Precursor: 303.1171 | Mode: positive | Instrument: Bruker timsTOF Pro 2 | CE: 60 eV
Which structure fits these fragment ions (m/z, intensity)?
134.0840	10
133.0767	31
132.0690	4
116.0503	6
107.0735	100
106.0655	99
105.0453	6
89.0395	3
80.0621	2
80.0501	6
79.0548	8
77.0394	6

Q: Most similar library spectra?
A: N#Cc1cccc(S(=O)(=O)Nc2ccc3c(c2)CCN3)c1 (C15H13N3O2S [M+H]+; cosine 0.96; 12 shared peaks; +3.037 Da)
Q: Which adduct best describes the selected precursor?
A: [M+H]+
Q: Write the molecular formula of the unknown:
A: C16H18N2O2S
Q: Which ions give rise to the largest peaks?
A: 133.0767 C8H9N2+; 107.0735 C7H9N+; 106.0655 C7H8N+
Q: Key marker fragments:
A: 77.0394 = phenyl
Q: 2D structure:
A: Cc1ccc(C)c(S(=O)(=O)Nc2ccc3c(c2)CCN3)c1
